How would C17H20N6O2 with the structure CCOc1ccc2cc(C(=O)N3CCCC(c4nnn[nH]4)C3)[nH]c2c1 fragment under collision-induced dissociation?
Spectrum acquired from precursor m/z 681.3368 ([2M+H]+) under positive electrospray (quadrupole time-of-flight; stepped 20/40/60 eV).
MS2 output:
+++ above 30% of base peak: 188.072 [C11H10NO2+], 341.173 [C17H21N6O2+]
++ 5-30%: 154.110 [C6H12N5+], 180.088 [C7H10N5O+]
CCS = 241.5
